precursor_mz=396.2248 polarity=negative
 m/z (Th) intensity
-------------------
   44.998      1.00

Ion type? [M+HCOO]-. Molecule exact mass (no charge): 351.2270. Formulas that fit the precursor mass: C12H30ClN9O (+1.2 ppm), C17H29N5O3 (-1.3 ppm), C11H30N9O2P (+1.7 ppm), C16H33NO7 (+2.5 ppm), C14H30FN5O4 (-4.5 ppm); 8 CHNOPSFCl formulas within 5 ppm. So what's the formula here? C17H29N5O3. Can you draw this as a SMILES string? Cc1noc(CCNC(=O)NCC2(N3CCOCC3)CCCCC2)n1. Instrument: Orbitrap ID-X. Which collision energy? NCE 60.
